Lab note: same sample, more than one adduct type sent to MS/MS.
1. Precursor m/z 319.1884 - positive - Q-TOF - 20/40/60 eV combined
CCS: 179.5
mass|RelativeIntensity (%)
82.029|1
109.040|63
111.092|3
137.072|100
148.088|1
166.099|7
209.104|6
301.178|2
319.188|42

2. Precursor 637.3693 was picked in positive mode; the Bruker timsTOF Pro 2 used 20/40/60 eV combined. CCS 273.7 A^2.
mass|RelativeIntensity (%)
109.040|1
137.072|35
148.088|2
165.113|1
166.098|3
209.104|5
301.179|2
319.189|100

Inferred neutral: 318.1811 from 319.1884 as [M+H]+, 318.1810 from 637.3693 as [2M+H]+
Q: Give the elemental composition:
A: C15H22N6O2
Q: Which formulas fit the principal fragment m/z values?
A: from the [2M+H]+ precursor, 319.189 C15H23N6O2+; 209.104 C9H13N4O2+; 166.098 C8H12N3O+; 137.072 C7H9N2O+
Q: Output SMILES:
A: CCn1cc(C(=O)NCC2CCC(c3nc(C)n[nH]3)O2)c(C)n1
